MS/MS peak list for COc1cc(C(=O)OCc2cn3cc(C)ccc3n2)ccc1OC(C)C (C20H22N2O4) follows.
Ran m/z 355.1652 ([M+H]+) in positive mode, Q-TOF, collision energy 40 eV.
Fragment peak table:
medium [5-30%]: 119.0612 [C7H7N2+] / 151.0396 [C8H7O3+]
large [above 30% of base peak]: 145.0768 [C9H9N2+]
